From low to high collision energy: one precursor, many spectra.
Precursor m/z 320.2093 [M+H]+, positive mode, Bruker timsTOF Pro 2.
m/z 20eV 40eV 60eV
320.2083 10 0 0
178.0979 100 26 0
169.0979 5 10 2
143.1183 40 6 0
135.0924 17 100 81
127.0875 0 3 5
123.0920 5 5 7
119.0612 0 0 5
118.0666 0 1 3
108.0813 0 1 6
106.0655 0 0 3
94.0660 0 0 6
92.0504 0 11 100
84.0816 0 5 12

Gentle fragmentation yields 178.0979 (C9H12N3O+) as the main ion, while stronger fragmentation makes 92.0504 (C6H6N+) the main ion.
Assigned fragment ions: 178.0979 C9H12N3O+; 143.1183 C7H15N2O+; 135.0924 C8H11N2+; 92.0504 C6H6N+; 84.0816 C5H10N+
Molecular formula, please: C16H25N5O2
Annotated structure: O=C(C)NC1CCCN(C(=O)NCc2cccnc2N(C)C)C1
